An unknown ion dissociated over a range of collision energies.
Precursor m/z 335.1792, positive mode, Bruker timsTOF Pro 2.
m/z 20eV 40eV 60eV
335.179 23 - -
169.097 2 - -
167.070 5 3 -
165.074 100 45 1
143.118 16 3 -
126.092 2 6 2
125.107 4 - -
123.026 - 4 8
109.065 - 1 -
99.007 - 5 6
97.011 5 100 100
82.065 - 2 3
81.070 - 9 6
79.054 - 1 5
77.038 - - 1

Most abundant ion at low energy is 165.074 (C10H13S+); at high energy it is 97.011 (C5H5S+).
{"adduct": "[M+H]+", "fragments": "165.074 C10H13S+, 143.118 C7H15N2O+, 97.011 C5H5S+", "formula": "C18H26N2O2S", "name": "2-{1-[1-(thiophen-2-yl)cyclohexanecarbonyl]piperidin-4-yl}acetamide", "smiles": "NC(=O)CC1CCN(C(=O)C2(c3cccs3)CCCCC2)CC1"}
